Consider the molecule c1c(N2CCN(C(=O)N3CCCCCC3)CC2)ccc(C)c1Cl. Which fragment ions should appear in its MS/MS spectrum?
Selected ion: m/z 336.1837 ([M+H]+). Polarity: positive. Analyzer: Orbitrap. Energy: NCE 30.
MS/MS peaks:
Dominant: [126.0910 [C7H12NO+]]
Intermediate: [83.0852 [C6H11+],98.0961 [C6H12N+],55.0540 [C4H7+]]
Minor: [336.1840 [C18H27ClN3O+],237.0790 [C12H14ClN2O+]]
